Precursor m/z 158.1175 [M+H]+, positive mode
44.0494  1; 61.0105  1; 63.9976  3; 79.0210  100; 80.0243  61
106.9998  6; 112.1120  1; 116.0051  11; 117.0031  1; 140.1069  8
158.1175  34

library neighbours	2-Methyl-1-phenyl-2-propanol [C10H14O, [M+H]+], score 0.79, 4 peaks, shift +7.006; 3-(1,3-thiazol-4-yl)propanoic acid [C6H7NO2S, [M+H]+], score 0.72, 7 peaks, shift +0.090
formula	C8H15NO2
neutral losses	H2O (water) to 140.1069
name	3-(1-methylpyrrolidin-2-yl)propanoic acid
smiles	CN1CCCC1CCC(=O)O
instrument	Orbitrap ID-X
collision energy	NCE 20
